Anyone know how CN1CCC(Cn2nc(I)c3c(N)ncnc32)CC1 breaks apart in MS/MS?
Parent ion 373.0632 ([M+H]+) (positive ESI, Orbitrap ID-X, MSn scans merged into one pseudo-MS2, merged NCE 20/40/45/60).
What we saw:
>30%	112.112 [C7H14N+] / 373.063 [C12H18IN6+]
5-30%	82.065 [C5H8N+] / 83.073 [C5H9N+] / 110.096 [C7H12N+] / 342.021 [C11H13IN5+]
<5%	42.034 [C2H4N+] / 44.049 [C2H6N+] / 58.065 [C3H8N+] / 69.070 [C5H9+] / 70.065 [C4H8N+] / 84.081 [C5H10N+] / 120.043 / 261.958 [C5H5IN5+]
